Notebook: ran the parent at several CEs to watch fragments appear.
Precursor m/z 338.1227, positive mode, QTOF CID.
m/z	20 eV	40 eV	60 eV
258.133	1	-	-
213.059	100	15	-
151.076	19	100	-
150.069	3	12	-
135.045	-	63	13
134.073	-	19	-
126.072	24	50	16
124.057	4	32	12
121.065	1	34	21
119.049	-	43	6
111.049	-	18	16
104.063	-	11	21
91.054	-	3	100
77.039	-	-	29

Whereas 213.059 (C10H13O3S+) is the most intense fragment under gentle conditions, 91.054 (C7H7+) prevails under harsh ones.
Adduct: [M+H]+. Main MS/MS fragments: 213.059 C10H13O3S+; 134.073 C9H10O+; 126.072 C7H9FN+; 124.057 C7H7FN+; 91.054 C7H7+; 77.039 C6H5+. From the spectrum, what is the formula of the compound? C17H20FNO3S. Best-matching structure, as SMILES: COc1cc(C(C)Nc2ccc(C)c(F)c2)ccc1S(C)(=O)=O.
